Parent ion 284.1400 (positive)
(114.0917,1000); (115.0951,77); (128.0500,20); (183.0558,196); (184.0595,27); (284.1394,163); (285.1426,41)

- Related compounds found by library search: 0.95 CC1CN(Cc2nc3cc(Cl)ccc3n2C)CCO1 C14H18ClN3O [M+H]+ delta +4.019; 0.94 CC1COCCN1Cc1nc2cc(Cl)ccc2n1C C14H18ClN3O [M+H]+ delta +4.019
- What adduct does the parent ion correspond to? [M+H]+
- Calc. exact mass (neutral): 283.1321
- Formula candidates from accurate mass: C9H17N9S (-0.1 ppm), C16H17N3O2 (+2.3 ppm), C9H14FN9O (+7.7 ppm), C12H23ClFNO3 (-8.2 ppm); 20 CHNOPSFCl formulas within 10 ppm
- Deduce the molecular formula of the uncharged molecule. C16H17N3O2
- MS2 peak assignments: 183.0558 C11H7N2O+; 114.0917 C6H12NO+
- Anyone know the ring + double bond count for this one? 10
- Identified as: 4-(2-{[(3R)-3-methylmorpholin-4-yl]methyl}-1,3-oxazol-5-yl)benzonitrile
- Propose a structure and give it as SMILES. CC1COCCN1Cc1ncc(-c2ccc(C#N)cc2)o1
- Instrument: Bruker timsTOF Pro 2
- Collision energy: 20 eV
- Collision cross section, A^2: 173.8
